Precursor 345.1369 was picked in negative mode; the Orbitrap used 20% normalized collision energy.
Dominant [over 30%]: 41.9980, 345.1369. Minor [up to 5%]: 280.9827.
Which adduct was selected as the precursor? [M-H]-. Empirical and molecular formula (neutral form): C17H19FN4O3. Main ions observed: 41.9980 CNO-. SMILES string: CC1CN(c2cccc(F)c2)CCN1C(=O)c1cn(C)c(=O)[nH]c1=O.
